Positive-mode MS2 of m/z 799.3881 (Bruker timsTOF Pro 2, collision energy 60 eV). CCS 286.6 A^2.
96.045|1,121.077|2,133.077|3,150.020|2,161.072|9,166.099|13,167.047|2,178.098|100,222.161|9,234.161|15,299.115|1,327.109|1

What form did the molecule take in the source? [2M+H]+
Candidate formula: C20H25N5O4
Rings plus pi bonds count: 11
What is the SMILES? Cn1cc(C2C(CNC(=O)c3cncc(C(=O)O)c3)CC(=O)N2C(C)(C)C)cn1
